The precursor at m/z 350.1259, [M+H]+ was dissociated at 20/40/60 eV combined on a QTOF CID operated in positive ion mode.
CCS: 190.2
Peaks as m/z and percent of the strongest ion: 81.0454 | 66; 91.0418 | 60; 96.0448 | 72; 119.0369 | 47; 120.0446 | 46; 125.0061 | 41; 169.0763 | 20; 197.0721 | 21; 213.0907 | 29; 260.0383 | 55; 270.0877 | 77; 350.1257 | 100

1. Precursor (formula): C18H16N5O3+
2. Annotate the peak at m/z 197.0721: C12H9N2O+
3. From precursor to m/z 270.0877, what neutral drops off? C4H4N2
4. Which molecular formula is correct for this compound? C18H15N5O3
5. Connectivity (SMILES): c1cnc(CNC(=O)c2cc(-c3ccco3)nc3onc(C4CC4)c23)[nH]1
